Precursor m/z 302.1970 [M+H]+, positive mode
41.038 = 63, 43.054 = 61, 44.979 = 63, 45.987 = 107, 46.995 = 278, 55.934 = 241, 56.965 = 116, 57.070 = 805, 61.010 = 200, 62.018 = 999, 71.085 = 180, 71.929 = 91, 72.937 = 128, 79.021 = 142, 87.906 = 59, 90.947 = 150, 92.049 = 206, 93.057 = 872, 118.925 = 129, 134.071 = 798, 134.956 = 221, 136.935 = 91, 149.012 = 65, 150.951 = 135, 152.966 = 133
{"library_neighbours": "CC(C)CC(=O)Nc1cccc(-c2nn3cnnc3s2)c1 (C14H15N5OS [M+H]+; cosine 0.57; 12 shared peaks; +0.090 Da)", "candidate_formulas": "C16H31NS2 (-0.2 ppm), C16H23N5O (-1.8 ppm), C11H23F4N5 (+2.5 ppm), C15H27NO5 (+2.7 ppm), C8H25ClFN9 (-2.7 ppm)", "formula": "C16H23N5O", "smiles": "CC(CC(=O)Nc1ccccc1-c1nn[nH]n1)CC(C)(C)C", "instrument": "Orbitrap ID-X", "collision_energy": "60% (normalized)"}
